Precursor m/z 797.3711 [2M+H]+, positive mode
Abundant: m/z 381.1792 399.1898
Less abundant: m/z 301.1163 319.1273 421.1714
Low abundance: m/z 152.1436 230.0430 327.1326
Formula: C20H25F3N2O3
Smiles: c1c(C(=O)N2CC(C)(C)OC3(CCCC3)C2)cc(NC(C)=O)cc1C(F)(F)F
Instrument: Bruker timsTOF Pro 2
Collision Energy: 40 eV
Ccs: 272.5
